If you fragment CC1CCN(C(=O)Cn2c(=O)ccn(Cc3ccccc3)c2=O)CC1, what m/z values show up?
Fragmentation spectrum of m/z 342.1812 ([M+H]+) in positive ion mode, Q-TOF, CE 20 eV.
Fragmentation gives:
Abundant [> 30 %]: 243.077 [C13H11N2O3+]
Less abundant [5–30 %]: 215.082 [C12H11N2O2+], 100.113 [C6H14N+], 342.183 [C19H24N3O3+]
Low abundance [≤ 5 %]: 91.055 [C7H7+]
Collision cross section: 181.2
